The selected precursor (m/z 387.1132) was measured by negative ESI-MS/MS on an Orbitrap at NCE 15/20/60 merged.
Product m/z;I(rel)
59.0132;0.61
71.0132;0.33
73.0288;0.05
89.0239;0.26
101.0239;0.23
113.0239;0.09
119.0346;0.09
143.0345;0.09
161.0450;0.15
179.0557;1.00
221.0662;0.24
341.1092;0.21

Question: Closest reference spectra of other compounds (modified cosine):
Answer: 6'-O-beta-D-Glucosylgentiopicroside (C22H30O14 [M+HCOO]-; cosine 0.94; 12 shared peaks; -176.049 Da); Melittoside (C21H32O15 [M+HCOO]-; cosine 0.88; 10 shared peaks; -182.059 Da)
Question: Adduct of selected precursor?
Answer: [M+HCOO]-
Question: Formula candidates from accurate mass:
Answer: C14H19FN4O3S (-3.5 ppm), C12H22O11 (-3.5 ppm), C14H16F6N2O (-4.9 ppm); 38 CHNOPSFCl formulas within 5 ppm
Question: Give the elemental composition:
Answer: C12H22O11
Question: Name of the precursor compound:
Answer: melibiose
Question: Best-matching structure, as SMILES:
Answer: OCC1OC(OCC2OC(O)C(O)C(O)C2O)C(O)C(O)C1O
Question: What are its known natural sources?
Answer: Escherichia coli, Homo sapiens, Gentiana lutea and others
